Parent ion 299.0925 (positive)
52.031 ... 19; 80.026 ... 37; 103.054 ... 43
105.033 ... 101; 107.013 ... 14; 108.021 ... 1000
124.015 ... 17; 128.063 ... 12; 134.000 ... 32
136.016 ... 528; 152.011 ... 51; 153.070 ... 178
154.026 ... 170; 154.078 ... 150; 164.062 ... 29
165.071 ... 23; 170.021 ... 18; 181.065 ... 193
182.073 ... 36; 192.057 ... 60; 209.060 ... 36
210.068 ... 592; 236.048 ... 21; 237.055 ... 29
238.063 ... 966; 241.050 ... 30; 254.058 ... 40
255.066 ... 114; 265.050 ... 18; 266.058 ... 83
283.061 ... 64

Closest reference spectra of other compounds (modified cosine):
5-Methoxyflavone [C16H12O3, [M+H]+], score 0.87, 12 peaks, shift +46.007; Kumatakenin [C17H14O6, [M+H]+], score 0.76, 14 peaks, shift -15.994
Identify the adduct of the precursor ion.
[M+H]+
Anyone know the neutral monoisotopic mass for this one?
298.0841
Elemental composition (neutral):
C17H14O5
Molecular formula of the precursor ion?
C17H15O5+
What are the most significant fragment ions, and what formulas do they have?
283.061 C16H11O5+; 266.058 C16H10O4+; 255.066 C15H11O4+; 254.058 C15H10O4+; 238.063 C15H10O3+; 210.068 C14H10O2+; 209.060 C14H9O2+; 192.057 C14H8O+
The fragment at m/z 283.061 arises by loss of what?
CH4
Any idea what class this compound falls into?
Phenylpropanoids and polyketides > Flavonoids > O-methylated flavonoids
What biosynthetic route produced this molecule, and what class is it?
Shikimates and Phenylpropanoids / Flavonoids / Flavones
Report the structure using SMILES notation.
COc1cc2oc(-c3ccccc3)cc(=O)c2c(O)c1OC
So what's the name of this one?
Mosloflavone
Which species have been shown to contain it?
Muntingia calabura, Mosla soochowensis, Mosla soochouensis and others
Which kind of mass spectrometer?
Orbitrap ID-X
CE:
NCE 60%
